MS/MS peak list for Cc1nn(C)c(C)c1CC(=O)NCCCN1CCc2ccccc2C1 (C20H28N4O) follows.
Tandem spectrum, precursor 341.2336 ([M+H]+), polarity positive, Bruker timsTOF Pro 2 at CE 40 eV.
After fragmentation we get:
# DOMINANT (>30%)
208.145 [C11H18N3O+]	123.092 [C7H11N2+]
# INTERMEDIATE (5-30%)
180.114 [C9H14N3O+]	151.087 [C8H11N2O+]
# MINOR (<5%)
174.127 [C12H16N+]
CCS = 186.0
